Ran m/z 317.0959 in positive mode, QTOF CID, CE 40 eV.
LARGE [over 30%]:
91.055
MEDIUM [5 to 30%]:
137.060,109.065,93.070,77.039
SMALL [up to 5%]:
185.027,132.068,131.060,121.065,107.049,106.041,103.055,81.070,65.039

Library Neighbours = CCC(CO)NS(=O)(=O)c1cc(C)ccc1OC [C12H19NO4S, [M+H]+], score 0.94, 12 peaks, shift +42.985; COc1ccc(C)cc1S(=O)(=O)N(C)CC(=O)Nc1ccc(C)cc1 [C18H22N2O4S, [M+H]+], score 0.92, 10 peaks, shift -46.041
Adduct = [M+H]+
Neutral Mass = 316.0882
Candidate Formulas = C12H19ClF2O5 (-0.9 ppm), C16H16N2O3S (+1.5 ppm), C17H9FN6 (+4.3 ppm), C9H10F6N6 (+4.8 ppm), C8H21ClN6OS2 (-6.5 ppm); 63 CHNOPSFCl formulas within 10 ppm
Formula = C16H16N2O3S
Fragments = 109.065 C7H9O+, 103.055 C8H7+, 93.070 C7H9+, 91.055 C7H7+, 77.039 C6H5+
Smiles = COc1ccc(C)cc1S(=O)(=O)n1c(C)nc2ccccc21
